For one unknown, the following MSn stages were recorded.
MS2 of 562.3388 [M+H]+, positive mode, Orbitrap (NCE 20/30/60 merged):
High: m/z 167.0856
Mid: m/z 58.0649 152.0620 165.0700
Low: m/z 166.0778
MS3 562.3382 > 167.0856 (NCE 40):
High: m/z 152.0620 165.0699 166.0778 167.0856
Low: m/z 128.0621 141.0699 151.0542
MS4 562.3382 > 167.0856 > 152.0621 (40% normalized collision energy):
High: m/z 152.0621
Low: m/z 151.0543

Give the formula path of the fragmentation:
C32H44N5O4+ -(C19H33N5O4)-> C13H11+ -(CH3)-> C12H8+
1. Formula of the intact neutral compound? C32H43N5O4
2. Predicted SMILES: CNC(C)C(=O)NC1CN(C(=O)CC(C)C)CCC2CCC(C(=O)NC(c3ccccc3)c3ccccc3)N2C1=O
